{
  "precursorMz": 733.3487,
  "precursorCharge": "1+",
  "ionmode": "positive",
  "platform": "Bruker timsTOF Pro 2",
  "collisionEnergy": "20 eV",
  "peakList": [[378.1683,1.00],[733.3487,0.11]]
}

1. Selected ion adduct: [2M+Na]+
2. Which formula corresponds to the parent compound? C21H25NO4
3. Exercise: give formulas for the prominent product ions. 378.1683 C21H25NNaO4+
